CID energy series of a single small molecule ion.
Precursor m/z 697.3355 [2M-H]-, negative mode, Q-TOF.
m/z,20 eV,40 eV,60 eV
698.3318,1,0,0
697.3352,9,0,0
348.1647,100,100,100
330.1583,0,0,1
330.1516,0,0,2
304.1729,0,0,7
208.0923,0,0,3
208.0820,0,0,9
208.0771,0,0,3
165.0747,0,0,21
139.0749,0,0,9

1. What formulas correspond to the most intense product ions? 348.1647 C19H26NO3S-, 165.0747 C10H13S-
2. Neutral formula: C19H27NO3S
3. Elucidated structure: O=C(NC1CCCC(C(=O)O)CC1)c1csc(C2CCCCC2)c1
